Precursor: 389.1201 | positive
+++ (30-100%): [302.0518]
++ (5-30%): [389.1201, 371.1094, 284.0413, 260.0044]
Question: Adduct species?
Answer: [M+H]+
Question: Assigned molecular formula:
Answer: C16H24N2O5S2
Question: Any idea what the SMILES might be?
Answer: CC(O)CC1CCCN1C(=O)c1sccc1S(=O)(=O)N1CCOCC1
Question: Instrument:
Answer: Orbitrap ID-X
Question: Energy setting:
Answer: NCE 15%
